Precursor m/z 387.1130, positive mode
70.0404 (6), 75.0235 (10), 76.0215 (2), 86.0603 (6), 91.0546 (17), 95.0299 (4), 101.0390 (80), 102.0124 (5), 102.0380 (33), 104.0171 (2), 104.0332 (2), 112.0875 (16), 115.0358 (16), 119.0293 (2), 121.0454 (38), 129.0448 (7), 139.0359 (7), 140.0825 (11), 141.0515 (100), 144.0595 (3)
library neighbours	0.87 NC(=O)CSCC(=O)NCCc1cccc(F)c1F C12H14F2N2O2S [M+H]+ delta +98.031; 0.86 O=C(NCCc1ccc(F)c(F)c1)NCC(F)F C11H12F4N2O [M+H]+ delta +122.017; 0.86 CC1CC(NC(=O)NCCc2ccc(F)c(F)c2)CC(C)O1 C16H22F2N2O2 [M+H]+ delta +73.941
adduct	[M+H]+
candidate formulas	C15H16F6N2O3 (-2.0 ppm), C10H22F3N2O8P (-2.2 ppm), C16H20F2N4OS2 (+2.8 ppm), C10H22N6O6S2 (+3.9 ppm), C12H23ClN4O6S (+7.9 ppm); 162 CHNOPSFCl formulas within 10 ppm
formula	C16H20F2N4OS2
precursor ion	C16H21F2N4OS2+
diagnostic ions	91.0546 = benzyl/tropylium
smiles	CCCNc1nnc(SCC(=O)N(C)C(C)c2ccc(F)c(F)c2)s1
instrument	Bruker timsTOF Pro 2
collision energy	60 eV
ccs	191.9
